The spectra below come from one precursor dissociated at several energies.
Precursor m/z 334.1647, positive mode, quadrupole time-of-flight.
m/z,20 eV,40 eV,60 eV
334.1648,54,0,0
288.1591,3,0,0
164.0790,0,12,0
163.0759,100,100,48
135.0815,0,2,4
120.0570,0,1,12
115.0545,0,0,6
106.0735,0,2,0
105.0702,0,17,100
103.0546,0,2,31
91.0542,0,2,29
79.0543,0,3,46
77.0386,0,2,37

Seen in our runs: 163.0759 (C10H11O2+) tops the low-energy scan, 105.0702 (C8H9+) tops the high-energy scan.
Question: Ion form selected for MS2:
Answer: [M+H]+
Question: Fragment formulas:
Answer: 163.0759 C10H11O2+; 120.0570 C8H8O+; 105.0702 C8H9+; 103.0546 C8H7+; 91.0542 C7H7+; 79.0543 C6H7+; 77.0386 C6H5+
Question: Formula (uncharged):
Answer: C18H23NO5
Question: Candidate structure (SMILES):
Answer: COc1c(C)cc(C(=O)N2CC3COCCC3(C(=O)O)C2)cc1C
